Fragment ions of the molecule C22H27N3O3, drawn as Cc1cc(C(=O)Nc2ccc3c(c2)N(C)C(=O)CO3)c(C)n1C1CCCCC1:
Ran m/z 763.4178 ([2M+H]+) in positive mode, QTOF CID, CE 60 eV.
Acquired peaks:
96.0805 14
178.1604 100
204.1394 71
205.1339 3
382.2109 30
CCS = 284.9
